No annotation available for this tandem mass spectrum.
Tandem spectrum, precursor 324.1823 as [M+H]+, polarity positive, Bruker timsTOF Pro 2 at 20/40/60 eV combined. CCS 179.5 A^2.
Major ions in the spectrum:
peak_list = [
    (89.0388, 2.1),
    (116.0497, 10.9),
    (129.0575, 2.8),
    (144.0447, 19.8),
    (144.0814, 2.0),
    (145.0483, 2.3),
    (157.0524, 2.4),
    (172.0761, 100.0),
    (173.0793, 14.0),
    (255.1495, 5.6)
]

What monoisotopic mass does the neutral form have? 323.1746
Give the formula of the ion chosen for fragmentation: C18H22N5O+
Annotate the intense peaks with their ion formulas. 172.0761 C11H10NO+, 144.0447 C9H6NO+, 116.0497 C8H6N+
Propose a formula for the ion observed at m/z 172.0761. C11H10NO+
m/z 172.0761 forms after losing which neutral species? C7H12N4
Give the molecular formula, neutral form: C18H21N5O
How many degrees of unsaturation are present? 11
Annotated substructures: amide, benzene ring, indole, pyrrolidine
Annotated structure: c12ccccc1n(CC)cc2C(=O)N1CCCC1Cn1cncn1
